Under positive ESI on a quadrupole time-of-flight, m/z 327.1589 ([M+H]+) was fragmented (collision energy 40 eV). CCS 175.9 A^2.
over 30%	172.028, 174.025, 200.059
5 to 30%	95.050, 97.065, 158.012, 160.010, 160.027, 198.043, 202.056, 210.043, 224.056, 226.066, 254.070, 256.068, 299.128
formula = C15H23ClN4O2
smiles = CCOc1nc(N2CC3COCC3(CN(C)C)C2)ncc1Cl
name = rac-{[(3aR,6aR)-5-(5-chloro-4-ethoxypyrimidin-2-yl)-hexahydro-1H-furo[3,4-c]pyrrol-3a-yl]methyl}dimethylamine
